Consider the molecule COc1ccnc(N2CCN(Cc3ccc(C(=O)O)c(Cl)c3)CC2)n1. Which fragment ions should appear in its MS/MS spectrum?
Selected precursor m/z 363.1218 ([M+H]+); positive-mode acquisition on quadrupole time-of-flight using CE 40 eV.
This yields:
212.0478 ; intensité 3 [C10H11ClNO2+] / 178.0981 ; intensité 18 [C9H12N3O+] / 169.0057 ; intensité 27 [C8H6ClO2+] / 152.0824 ; intensité 100 [C7H10N3O+] /
141.0107 ; intensité 11 [C7H6ClO+] / 138.0665 ; intensité 3 [C6H8N3O+] / 126.0669 ; intensité 20 [C5H8N3O+] / 124.0874 ; intensité 5 [C6H10N3+] /
109.0403 ; intensité 8 [C5H5N2O+] / 96.0453 ; intensité 3 / 95.0611 ; intensité 7 [C5H7N2+] / 83.0612 ; intensité 3 [C4H7N2+]
Collision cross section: 191.6
